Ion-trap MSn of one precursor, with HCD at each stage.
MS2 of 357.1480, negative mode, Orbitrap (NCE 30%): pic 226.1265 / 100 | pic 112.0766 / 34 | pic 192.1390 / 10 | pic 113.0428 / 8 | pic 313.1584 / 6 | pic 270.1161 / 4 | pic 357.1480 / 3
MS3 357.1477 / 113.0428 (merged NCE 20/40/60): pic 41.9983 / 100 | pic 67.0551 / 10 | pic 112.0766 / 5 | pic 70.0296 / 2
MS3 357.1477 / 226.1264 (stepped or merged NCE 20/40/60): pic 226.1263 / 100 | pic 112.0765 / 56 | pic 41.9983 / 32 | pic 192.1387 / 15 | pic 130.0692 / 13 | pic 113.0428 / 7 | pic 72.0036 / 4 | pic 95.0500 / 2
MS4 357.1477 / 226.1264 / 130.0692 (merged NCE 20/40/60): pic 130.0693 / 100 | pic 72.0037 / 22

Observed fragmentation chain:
C16H25N2O5S-, minus C10H16N2O5 gives C6H9S-
C16H25N2O5S-, minus C4H5NO4 gives C12H20NOS-, minus C6H8O gives C6H12NS-
How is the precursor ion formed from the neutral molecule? [M-H]-
Top-ranked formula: C16H26N2O5S
Any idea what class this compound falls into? Carboxylic acids and derivatives / Amino acids, peptides, and analogues
Translate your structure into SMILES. CC1(C)CC1C(=O)NC(=CCCCCSCC(N)C(=O)O)C(=O)O
So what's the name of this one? Cilastatin
